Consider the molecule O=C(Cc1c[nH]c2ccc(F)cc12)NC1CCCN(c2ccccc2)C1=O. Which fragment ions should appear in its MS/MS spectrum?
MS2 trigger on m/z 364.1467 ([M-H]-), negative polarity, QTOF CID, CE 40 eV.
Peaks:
92.0509 45
118.0659 12
126.0350 18
134.0412 91
146.0408 86
148.0571 100
159.0930 25
161.1086 9
162.0721 14
174.0362 19
175.0442 14
187.0506 12
188.0876 13
321.1423 9
336.1527 8
364.1458 39
Ion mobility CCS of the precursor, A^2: 182.0
